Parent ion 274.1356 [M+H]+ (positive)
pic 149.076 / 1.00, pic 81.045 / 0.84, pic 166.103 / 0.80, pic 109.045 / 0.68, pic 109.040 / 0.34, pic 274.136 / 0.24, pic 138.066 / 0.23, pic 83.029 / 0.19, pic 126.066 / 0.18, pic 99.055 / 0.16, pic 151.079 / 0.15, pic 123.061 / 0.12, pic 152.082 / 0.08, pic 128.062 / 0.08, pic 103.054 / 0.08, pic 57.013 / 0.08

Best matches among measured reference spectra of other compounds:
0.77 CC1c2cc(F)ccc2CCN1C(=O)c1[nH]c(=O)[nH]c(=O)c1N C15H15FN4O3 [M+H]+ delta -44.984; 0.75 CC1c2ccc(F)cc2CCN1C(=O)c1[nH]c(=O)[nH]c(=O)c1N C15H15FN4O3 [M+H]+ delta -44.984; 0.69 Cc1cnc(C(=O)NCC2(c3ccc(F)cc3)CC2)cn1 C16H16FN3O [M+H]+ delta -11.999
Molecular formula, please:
C15H16FN3O
Determine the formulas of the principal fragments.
166.103 C10H13FN+; 149.076 C10H10F+; 81.045 C4H5N2+
Which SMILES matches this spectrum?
CC1(c2ccc(F)cc2)CC1NC(=O)Cc1ccn[nH]1
Instrument:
Orbitrap ID-X, MSn scans merged into one pseudo-MS2
Collision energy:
merged NCE 15/20/30/40/60
